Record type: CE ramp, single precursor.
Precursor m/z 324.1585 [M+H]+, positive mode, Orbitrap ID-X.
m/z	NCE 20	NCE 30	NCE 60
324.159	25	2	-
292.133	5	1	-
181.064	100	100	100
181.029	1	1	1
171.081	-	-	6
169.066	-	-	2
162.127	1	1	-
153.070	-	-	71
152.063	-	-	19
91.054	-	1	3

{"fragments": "181.064 C13H9O+, 153.070 C12H9+, 152.063 C12H8+", "formula": "C20H21NO3", "smiles": "COC(=O)C1CCCN(C(=O)c2ccc(-c3ccccc3)cc2)C1"}
